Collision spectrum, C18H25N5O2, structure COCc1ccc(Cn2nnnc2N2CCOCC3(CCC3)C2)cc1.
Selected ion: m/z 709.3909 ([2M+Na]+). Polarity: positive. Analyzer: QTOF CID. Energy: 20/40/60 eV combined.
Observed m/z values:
strong (>30%): 366.190 [C18H25N5NaO2+]
medium (5-30%): 135.080 [C9H11O+]
weak (<5%): 199.084 311.173 709.394
CCS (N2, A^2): 264.5
